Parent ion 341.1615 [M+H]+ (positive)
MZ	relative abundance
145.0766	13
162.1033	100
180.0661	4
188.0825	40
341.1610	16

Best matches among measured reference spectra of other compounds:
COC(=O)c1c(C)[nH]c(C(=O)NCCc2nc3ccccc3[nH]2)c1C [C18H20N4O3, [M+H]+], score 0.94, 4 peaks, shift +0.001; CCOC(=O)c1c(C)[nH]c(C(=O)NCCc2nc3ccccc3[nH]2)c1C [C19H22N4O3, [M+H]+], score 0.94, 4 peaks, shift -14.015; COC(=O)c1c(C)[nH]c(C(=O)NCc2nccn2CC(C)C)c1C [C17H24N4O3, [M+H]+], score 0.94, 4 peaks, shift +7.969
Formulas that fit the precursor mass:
C15H21FN4O4 (-1.4 ppm), C18H20N4O3 (+2.0 ppm), C18H28O2S2 (+3.4 ppm), C12H22F2N4O5 (-4.7 ppm); 50 CHNOPSFCl formulas within 10 ppm
What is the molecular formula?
C18H20N4O3
Give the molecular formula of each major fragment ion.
188.0825 C10H10N3O+, 180.0661 C9H10NO3+, 162.1033 C9H12N3+, 145.0766 C9H9N2+
What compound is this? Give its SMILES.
c12ccccc1nc(CNC(=O)c1[nH]c(C)c(C(=O)OC)c1C)n2C
Compound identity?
methyl 2,4-dimethyl-5-{[(1-methyl-1H-1,3-benzodiazol-2-yl)methyl]carbamoyl}-1H-pyrrole-3-carboxylate
Instrument:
Bruker timsTOF Pro 2
Energy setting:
20 eV
CCS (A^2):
188.2
